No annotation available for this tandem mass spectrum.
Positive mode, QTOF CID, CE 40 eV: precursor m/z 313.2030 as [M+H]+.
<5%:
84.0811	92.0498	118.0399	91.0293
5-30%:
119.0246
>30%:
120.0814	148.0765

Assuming [M+H]+, subtracting the adduct gives 313.2030 - 1.0073 = 312.1957 Da for the neutral.
20 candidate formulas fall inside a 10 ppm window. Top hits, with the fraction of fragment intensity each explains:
C15H25FN4O2 -1.4 ppm, 99%
C18H24N4O +2.3 ppm, 100%
C16H29N2O2P -3.0 ppm, 97%
Fragment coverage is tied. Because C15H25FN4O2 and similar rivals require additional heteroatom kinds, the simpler C18H24N4O is chosen (+2.3 ppm; RDBE 9).
Fragment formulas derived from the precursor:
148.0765 C9H10NO+, loss of C9H15N3
120.0814 C8H10N+, loss of C10H15N3O
92.0498 C6H6N+, loss of C12H19N3O
84.0811 C5H10N+, loss of C13H15N3O; tetrahydropyridinium (piperidine type)
Substructure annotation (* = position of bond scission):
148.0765 *C(=O)CCCc1ccccn1
120.0814 *CCCc1ccccn1
92.0498 *Cc1ccccn1
84.0811 *C1CCCN(*)C1
The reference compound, Cc1cnn(C2CCCN(C(=O)CCCc3ccccn3)C2)c1, has the formula C18H24N4O.
